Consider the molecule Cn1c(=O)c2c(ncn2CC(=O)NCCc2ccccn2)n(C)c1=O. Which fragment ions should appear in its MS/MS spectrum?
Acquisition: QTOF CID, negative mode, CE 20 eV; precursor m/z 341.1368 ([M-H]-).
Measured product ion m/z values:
136.0527 100
193.0735 69
179.0574 63
341.1363 50
236.0819 9
236.0752 2
